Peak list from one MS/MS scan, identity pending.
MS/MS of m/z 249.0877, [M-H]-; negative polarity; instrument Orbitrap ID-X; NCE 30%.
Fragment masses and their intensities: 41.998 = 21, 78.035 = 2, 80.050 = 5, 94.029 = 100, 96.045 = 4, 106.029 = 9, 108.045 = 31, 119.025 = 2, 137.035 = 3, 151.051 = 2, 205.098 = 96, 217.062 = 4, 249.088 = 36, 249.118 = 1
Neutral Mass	250.0954
Precursor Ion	C12H13N2O4-
Fragments	205.098 C11H13N2O2-, 108.045 C6H6NO-, 94.029 C5H4NO-
Neutral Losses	CO2 (carbon dioxide) to 205.098
Diagnostic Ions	41.998 = cyanate
Formula	C12H14N2O4
Rdbe	7
Groups	carboxylic acid; amide; methoxy; pyridine; pyrrolidine
Smiles	COc1ncccc1C(=O)N1CCC(C(=O)O)C1
